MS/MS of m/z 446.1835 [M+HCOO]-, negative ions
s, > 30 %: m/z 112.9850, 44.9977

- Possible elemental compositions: C23H23N5O2 (+0.3 ppm), C17H29Cl2N7 (-2.1 ppm), C12H25F6N5O3 (-2.1 ppm), C18H23F4N5O (+3.5 ppm), C15H27F4N5OS (-4.9 ppm); 44 CHNOPSFCl formulas within 5 ppm
- Write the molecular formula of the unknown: C23H23N5O2
- Chemical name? 1,2-dimethyl-6-[4-(1,8-naphthyridin-2-yl)piperidine-1-carbonyl]-2,3-dihydro-1H-indazol-3-one
- Tentative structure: Cn1c(=O)c2ccc(C(=O)N3CCC(c4ccc5cccnc5n4)CC3)cc2n1C
- Which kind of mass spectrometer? Orbitrap ID-X
- CE: NCE 15%
